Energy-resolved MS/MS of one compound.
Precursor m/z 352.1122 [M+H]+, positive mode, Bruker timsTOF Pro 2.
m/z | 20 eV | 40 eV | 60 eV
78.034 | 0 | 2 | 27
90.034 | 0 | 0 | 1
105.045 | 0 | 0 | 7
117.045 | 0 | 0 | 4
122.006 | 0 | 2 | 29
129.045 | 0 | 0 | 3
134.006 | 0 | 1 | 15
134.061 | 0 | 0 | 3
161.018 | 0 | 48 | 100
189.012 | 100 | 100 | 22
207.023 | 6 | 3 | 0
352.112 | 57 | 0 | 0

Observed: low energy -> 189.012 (C9H5N2OS+) base peak; high energy -> 161.018 (C8H5N2S+) base peak.
{"fragments": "189.012 C9H5N2OS+; 161.018 C8H5N2S+; 78.034 C5H4N+", "formula": "C19H17N3O2S", "smiles": "Cc1ccc2c(c1)N(C(=O)c1csc(-c3ccccn3)n1)CC(C)O2", "name": "2,6-dimethyl-4-[2-(pyridin-2-yl)-1,3-thiazole-4-carbonyl]-3,4-dihydro-2H-1,4-benzoxazine"}
